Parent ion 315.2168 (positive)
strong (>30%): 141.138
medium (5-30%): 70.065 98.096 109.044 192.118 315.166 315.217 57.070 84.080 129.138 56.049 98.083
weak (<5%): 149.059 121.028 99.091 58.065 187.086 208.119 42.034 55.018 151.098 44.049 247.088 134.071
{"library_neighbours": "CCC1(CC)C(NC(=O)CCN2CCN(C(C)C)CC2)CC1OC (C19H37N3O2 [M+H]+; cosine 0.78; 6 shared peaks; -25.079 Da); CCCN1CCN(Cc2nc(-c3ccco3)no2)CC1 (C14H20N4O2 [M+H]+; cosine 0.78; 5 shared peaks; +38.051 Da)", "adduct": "[M+H]+", "candidate_formulas": "C13H26F4N4 (+0.5 ppm), C17H30O5 (+0.6 ppm), C8H24F2N10O (-2.3 ppm), C18H26N4O (-3.6 ppm), C10H28ClFN8 (-4.5 ppm); 8 CHNOPSFCl formulas within 5 ppm", "formula": "C18H26N4O", "precursor_ion": "C18H27N4O+", "fragments": "141.138 C8H17N2+; 98.096 C6H12N+; 84.080 C5H10N+; 70.065 C4H8N+; 57.070 C4H9+", "smiles": "Cc1ccc(-c2noc(CCN3CCN(C(C)C)CC3)n2)cc1", "instrument": "Orbitrap ID-X", "collision_energy": "NCE 20/30/60 merged"}
